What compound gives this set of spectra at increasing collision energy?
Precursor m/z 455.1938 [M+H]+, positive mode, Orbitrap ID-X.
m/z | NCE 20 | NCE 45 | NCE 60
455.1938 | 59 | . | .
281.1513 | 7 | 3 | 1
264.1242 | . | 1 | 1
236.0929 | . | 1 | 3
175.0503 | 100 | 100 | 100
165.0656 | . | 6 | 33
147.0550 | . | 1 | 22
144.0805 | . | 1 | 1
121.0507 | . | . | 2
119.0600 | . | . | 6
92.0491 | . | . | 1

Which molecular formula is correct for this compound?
C24H22N8O2
Assigned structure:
Cn1c(=O)[nH]c2ccc(C(=O)NCCC3CN(c4ncnc5[nH]ncc45)c4ccccc43)cc21
